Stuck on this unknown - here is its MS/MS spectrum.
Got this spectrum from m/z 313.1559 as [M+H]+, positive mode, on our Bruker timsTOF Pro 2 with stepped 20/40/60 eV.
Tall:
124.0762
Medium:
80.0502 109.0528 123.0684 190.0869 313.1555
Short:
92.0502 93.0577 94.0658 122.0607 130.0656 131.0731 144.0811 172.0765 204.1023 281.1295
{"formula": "C18H20N2O3", "smiles": "O(C)C(=O)c1cccc2c1CCCN2Cc1cncc(OC)c1", "name": "methyl 1-[(5-methoxypyridin-3-yl)methyl]-1,2,3,4-tetrahydroquinoline-5-carboxylate"}
